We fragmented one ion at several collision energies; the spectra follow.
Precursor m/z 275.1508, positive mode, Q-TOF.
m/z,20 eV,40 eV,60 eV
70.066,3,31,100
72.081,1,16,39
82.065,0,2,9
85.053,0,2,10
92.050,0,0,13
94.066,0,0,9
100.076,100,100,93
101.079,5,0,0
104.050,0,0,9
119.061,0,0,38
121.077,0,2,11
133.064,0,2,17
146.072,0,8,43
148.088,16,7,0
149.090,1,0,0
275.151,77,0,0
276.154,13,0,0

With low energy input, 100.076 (C5H10NO+) is the prominent product ion; with high energy input, 70.066 (C4H8N+) is.
Question: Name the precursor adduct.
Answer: [M+H]+
Question: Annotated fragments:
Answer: 148.088 C8H10N3+, 146.072 C8H8N3+, 119.061 C7H7N2+, 100.076 C5H10NO+, 92.050 C6H6N+, 72.081 C4H10N+, 70.066 C4H8N+
Question: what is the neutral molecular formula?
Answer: C14H18N4O2
Question: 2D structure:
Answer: Cc1cc2[nH]ncc2cc1NC(=O)C1CN(C)CCO1
